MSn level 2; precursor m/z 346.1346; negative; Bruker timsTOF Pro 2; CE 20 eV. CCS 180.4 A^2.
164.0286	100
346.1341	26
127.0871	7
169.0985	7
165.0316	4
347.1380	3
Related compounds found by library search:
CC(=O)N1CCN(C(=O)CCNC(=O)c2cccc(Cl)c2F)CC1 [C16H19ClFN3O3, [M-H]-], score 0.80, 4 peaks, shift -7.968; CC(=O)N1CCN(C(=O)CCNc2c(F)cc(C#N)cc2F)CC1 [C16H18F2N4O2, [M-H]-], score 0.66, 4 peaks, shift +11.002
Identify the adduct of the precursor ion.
[M-H]-
Formula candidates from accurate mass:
C14H15F2N9 (+0.1 ppm), C16H21N5O2S (+0.8 ppm), C11H24F3N5S2 (-1.9 ppm), C18H19F2N3O2 (-7.7 ppm), C11H19F2N9S (-9.6 ppm); 62 CHNOPSFCl formulas within 10 ppm
Write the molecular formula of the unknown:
C16H21N5O2S
What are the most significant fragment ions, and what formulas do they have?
169.0985 C8H13N2O2-, 164.0286 C7H6N3S-, 127.0871 C6H11N2O-
Q: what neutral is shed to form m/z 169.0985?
C8H7N3S
Tentative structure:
CC(=O)N1CCN(C(=O)CCNc2ncnc3scc(C)c23)CC1
